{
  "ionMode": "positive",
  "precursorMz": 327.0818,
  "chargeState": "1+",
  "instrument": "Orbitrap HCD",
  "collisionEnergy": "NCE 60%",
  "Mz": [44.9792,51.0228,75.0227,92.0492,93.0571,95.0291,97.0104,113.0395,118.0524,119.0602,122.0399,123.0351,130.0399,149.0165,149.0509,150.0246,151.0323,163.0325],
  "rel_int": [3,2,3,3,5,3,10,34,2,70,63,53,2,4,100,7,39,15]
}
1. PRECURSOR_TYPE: [M+H]+
2. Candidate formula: C15H11FN6S
3. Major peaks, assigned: 163.0325 C8H7N2S+; 151.0323 C7H7N2S+; 119.0602 C7H7N2+
4. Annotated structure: Fc1ccc(-n2nnnc2CSc2nc3ccccc3[nH]2)cc1
